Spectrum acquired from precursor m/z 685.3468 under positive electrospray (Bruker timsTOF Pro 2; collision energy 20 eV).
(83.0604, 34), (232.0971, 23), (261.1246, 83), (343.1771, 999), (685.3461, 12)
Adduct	[2M+H]+
Neutral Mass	342.1692
Formula	C18H22N4O3
Precursor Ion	C36H45N8O6+
Fragments	343.1771 C18H23N4O3+, 261.1246 C14H17N2O3+, 83.0604 C4H7N2+
Smiles	Cc1n[nH]cc1CNC(=O)N1CCC(c2ccccc2C(=O)O)CC1
